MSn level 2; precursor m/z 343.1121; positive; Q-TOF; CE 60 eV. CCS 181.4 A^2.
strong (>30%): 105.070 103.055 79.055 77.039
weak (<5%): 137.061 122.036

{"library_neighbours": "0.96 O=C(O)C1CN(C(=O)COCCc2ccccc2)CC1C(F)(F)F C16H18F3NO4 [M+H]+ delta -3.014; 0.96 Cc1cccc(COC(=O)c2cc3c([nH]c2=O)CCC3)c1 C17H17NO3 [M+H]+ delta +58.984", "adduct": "[M+H]+", "candidate_formulas": "C18H18N2O3S (+3.0 ppm), C15H17ClF2N4O (-3.1 ppm), C13H18F4N2O2S (+6.8 ppm), C9H19ClF4N4O3 (-9.8 ppm); 90 CHNOPSFCl formulas within 10 ppm", "formula": "C18H18N2O3S", "precursor_ion": "C18H19N2O3S+", "diagnostic_ions": "77.039 = phenyl", "name": "2-(3,5-dimethoxyphenyl)-5-[(2-phenylethyl)sulfanyl]-1,3,4-oxadiazole", "smiles": "COc1cc(OC)cc(-c2nnc(SCCc3ccccc3)o2)c1"}
